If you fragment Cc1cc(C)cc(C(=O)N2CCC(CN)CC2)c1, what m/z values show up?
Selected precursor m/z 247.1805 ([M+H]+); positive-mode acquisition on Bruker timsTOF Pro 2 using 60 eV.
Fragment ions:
mz,intensity
77.0385,100
79.0541,61
103.0548,48
105.0704,60
133.0645,3
Ion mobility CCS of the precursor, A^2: 162.2
